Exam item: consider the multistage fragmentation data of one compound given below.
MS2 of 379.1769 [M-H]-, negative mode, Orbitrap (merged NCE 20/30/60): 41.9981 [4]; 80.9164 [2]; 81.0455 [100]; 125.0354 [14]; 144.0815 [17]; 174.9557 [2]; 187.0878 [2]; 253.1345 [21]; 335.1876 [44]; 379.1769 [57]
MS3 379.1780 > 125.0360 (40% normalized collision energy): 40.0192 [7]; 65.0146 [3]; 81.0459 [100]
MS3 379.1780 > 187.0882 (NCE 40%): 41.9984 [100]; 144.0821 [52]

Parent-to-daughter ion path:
C21H23N4O3- -(C16H18N2O)-> C5H5N2O2-
C21H23N4O3- -(C10H12N2O2)-> C11H11N2O-
FORMULA	C21H24N4O3
SMILES	Cc1cc(C)c2cc(C(=O)N3CCC(n4ncc(C(=O)O)c4C)CC3)[nH]c2c1
